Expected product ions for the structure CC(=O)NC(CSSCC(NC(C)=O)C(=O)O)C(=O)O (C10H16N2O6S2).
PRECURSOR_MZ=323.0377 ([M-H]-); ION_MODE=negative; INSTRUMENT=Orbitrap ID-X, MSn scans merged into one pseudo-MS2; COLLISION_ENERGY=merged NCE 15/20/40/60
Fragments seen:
    41.003|0.50
    42.035|0.07
    57.034|0.03
    64.952|1.00
    71.991|0.05
    72.999|0.06
    74.007|0.43
    84.045|0.32
    116.017|0.52
    128.035|0.97
    162.023|0.94
    193.995|0.74
    323.036|0.60
